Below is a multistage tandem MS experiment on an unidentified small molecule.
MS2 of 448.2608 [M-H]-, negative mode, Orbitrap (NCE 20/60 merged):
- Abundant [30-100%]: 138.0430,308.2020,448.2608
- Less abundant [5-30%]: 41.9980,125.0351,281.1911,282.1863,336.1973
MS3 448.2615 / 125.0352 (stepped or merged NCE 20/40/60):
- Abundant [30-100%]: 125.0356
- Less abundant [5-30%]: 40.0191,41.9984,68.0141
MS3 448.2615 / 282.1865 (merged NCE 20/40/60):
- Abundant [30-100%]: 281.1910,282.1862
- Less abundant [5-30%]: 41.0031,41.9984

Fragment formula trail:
C27H34N3O3-, minus C22H29NO gives C5H5N2O2-
C27H34N3O3-, minus C8H10N2O2 gives C19H24NO-
Question: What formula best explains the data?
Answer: C27H35N3O3
Question: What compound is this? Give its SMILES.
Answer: Cc1ccc(C23CC4CC(CC(C(=O)N5CCC6(CC5)NC(=O)N(C)C6=O)(C4)C2)C3)cc1C
